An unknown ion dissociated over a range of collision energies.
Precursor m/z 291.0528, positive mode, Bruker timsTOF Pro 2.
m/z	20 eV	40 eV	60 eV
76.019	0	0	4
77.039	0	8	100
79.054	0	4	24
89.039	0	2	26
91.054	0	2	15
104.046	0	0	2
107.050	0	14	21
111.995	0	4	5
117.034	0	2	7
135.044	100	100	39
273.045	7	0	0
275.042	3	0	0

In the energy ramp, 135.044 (C8H7O2+) starts as the base peak and 77.039 (C6H5+) ends as it.
Adduct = [M+H]+
Fragments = 135.044 C8H7O2+, 107.050 C7H7O+, 91.054 C7H7+, 89.039 C7H5+, 79.054 C6H7+, 77.039 C6H5+
Formula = C14H11ClN2O3
Smiles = O=C(O)c1cccc(CNC(=O)c2ccc(Cl)cn2)c1
